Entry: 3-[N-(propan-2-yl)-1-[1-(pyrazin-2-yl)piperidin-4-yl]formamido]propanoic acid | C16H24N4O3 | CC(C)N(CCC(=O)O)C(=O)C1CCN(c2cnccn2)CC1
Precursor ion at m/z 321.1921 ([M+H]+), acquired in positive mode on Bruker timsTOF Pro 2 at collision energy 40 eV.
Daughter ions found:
# mz,Height,annotation
79.030,3,C4H3N2+
95.050,3,C6H7O+
108.056,100,C5H6N3+
132.103,3,C6H14NO2+
134.072,22,C7H8N3+
145.077,2,C9H9N2+
146.073,5,C8H8N3+
160.087,5,C9H10N3+
162.104,79,C9H12N3+
172.087,14,C10H10N3+
190.098,45,C10H12N3O+
